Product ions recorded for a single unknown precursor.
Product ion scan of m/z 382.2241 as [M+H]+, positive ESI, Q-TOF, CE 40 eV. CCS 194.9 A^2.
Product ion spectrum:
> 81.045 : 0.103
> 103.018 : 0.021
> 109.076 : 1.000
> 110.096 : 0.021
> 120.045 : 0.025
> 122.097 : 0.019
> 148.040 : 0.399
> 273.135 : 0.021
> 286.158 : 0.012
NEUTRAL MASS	381.2165
PRECURSOR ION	C21H28N5O2+
FORMULA	C21H27N5O2
SMILES	CCn1ccnc1CN(C(=O)c1ccc(C(N)=O)cc1)C1CC12CCNCC2
